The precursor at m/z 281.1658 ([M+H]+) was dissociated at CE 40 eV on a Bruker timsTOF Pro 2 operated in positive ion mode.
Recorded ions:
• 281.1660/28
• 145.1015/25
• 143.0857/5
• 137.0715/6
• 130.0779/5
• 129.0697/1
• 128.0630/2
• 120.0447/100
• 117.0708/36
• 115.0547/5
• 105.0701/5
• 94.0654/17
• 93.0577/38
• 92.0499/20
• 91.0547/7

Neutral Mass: 280.1576
Precursor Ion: C18H21N2O+
Fragments: 120.0447 C7H6NO+; 117.0708 C9H9+; 93.0577 C6H7N+
Formula: C18H20N2O
Rdbe: 10
Groups: amide, benzene ring, pyridine
Smiles: O=C(Cc1cccnc1)NCCC1Cc2ccccc2C1
